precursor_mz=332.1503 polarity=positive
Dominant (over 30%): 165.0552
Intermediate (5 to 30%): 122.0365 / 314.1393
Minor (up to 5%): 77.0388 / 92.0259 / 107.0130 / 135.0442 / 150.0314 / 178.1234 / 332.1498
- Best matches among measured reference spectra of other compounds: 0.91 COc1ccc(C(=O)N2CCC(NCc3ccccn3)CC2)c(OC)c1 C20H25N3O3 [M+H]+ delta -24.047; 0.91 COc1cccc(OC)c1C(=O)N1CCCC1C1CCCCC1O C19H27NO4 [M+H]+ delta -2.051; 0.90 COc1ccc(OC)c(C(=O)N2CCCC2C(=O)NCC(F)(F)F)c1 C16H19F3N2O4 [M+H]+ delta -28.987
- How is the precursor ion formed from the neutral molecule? [M+H]+
- Formula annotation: C18H21NO5
- Peak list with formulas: 314.1393 C18H20NO4+; 165.0552 C9H9O3+; 150.0314 C8H6O3+; 122.0365 C7H6O2+; 77.0388 C6H5+
- Any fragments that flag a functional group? 135.0442 = methylenedioxybenzyl or methoxybenzoyl, 77.0388 = phenyl
- Translate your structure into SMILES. CCOc1ccc(NC(=O)c2ccc(OC)cc2OC)cc1CO
- Structure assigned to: N-[4-ethoxy-3-(hydroxymethyl)phenyl]-2,4-dimethoxybenzamide
- MS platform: Bruker timsTOF Pro 2
- Which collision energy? 20/40/60 eV combined
- Collision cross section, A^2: 183.8
